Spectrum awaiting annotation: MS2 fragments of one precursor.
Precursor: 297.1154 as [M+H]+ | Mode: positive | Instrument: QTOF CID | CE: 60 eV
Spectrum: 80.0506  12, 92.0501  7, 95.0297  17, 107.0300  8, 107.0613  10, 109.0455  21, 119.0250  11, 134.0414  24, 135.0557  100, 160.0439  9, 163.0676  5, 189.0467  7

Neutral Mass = 296.1073
Fragments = 135.0557 C7H7N2O+, 109.0455 C7H6F+, 95.0297 C6H4F+
Diagnostic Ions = 109.0455 = fluorobenzyl
Formula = C16H13FN4O
Smiles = Cc1cncc(NC(=O)c2ccn(-c3ccc(F)cc3)n2)c1
